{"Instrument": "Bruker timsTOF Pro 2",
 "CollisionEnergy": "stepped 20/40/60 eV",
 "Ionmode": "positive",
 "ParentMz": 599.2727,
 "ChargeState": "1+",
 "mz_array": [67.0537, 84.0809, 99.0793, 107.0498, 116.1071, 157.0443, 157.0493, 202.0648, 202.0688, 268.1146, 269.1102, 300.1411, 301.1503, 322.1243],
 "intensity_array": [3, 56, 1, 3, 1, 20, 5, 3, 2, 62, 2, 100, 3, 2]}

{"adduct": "[2M+H]+", "formula": "C15H19F2NO3", "groups": "amide; methoxy; benzene ring", "smiles": "COCC1CCC1NC(=O)Cc1ccc(OC(F)F)cc1"}
